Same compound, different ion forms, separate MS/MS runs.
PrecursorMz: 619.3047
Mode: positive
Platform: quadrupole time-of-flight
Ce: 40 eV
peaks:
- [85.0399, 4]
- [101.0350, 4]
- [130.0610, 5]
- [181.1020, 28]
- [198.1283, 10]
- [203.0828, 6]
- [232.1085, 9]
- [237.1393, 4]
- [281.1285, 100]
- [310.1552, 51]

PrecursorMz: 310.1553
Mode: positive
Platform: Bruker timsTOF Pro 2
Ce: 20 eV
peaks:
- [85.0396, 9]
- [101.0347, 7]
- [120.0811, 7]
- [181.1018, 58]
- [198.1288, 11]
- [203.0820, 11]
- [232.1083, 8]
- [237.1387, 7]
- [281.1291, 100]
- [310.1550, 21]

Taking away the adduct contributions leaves 309.1487 from 619.3047 as [2M+H]+, 309.1480 from 310.1553 as [M+H]+.
formula: C18H19N3O2
fragments: from the [M+H]+ precursor, 281.1291 C17H17N2O2+; 203.0820 C11H11N2O2+; 198.1288 C14H16N+; 181.1018 C14H13+; 85.0396 C3H5N2O+
smiles: O=C1NCC(C(=O)NCC(c2ccccc2)c2ccccc2)N1
